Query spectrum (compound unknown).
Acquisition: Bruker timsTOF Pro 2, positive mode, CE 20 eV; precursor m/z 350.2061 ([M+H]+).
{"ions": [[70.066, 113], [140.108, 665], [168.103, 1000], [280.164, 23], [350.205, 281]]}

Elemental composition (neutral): C16H26F3N3O2. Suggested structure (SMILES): CCCC(=O)N1CCCC1C(=O)N1CCCN(CC(F)(F)F)CC1.
